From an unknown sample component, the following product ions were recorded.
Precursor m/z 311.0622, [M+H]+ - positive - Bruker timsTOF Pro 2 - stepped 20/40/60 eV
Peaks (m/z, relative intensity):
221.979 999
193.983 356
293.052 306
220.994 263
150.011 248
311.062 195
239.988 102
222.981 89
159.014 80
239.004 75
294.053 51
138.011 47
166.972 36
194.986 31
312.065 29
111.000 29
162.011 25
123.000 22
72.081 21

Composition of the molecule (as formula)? C14H15ClN2O2S. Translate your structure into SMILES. CCC(CO)NC(=O)c1csc(-c2ccc(Cl)cc2)n1.
